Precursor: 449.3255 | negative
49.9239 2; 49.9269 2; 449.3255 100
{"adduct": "[M-H]-", "candidate_formulas": "C21H47N4O4P (-1.6 ppm), C21H44F2N6S (+2.6 ppm), C27H46O5 (-3.9 ppm), C28H44F2O2 (+4.1 ppm), C17H43N10O2P (+4.4 ppm); 16 CHNOPSFCl formulas within 5 ppm", "formula": "C27H46O5", "instrument": "Orbitrap ID-X", "collision_energy": "20% (normalized)"}
